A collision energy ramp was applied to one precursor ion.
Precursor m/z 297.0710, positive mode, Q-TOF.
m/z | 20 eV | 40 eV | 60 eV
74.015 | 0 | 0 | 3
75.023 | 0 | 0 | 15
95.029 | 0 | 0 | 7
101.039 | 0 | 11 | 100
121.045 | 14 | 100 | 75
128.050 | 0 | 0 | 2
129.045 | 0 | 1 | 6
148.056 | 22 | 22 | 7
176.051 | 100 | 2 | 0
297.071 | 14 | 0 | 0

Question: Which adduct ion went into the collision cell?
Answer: [M+H]+
Question: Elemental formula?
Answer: C13H13FN2O3S
Question: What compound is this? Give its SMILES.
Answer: O=S1(=O)CCCN1Cc1coc(-c2cccc(F)c2)n1
